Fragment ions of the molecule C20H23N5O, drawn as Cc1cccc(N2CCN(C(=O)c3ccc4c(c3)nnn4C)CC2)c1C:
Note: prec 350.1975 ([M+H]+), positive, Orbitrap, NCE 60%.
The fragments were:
S (over 30%): m/z 104.0492	132.0442
M (5 to 30%): m/z 63.0227	95.0489	96.0441	105.0332	117.0207	160.0504
W (up to 5%): m/z 77.0383	92.0253	119.0237
